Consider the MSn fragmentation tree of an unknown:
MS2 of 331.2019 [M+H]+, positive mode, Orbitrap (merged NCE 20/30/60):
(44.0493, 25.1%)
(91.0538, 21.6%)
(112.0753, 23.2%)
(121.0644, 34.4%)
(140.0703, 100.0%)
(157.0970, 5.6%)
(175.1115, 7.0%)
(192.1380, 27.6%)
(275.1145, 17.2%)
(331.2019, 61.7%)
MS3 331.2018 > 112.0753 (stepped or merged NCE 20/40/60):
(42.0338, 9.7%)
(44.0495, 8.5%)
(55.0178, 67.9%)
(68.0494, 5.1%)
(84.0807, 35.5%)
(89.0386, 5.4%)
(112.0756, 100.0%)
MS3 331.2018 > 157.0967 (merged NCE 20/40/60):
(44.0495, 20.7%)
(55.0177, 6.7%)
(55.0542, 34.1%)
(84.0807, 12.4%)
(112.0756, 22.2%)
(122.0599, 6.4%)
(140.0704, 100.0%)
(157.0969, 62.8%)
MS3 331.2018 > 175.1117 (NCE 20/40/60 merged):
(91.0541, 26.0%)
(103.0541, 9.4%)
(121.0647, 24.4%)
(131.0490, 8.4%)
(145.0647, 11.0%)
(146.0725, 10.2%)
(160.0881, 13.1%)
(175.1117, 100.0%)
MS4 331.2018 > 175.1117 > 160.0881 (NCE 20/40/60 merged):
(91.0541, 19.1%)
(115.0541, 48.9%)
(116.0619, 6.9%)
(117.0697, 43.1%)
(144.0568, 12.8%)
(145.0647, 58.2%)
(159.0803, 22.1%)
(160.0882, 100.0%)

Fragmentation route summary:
C19H27N2O3+ -(C13H17NO2)-> C6H10NO+
C19H27N2O3+ -(C12H14O)-> C7H13N2O2+
C19H27N2O3+ -(C7H12N2O2)-> C12H15O+ -(CH3)-> C11H12O+
Identify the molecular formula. C19H26N2O3. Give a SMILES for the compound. COc1ccccc1CC1CCCN1C(=O)C1CCN(C)C(=O)C1.
